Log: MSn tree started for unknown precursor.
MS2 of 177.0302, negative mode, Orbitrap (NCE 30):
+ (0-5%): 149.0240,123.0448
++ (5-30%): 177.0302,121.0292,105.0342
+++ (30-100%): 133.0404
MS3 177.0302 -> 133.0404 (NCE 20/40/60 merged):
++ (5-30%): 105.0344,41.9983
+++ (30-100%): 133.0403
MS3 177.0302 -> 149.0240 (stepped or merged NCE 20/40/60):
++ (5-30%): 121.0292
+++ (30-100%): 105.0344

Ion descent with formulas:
C8H5N2O3- -(CO2)-> C7H5N2O-
C8H5N2O3- -(N2)-> C8H5O3-
- Ionized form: [M-H]-
- Elemental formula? C8H6N2O3
- Proposed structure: O=C(O)c1ccc2[nH][nH]c(=O)c2c1
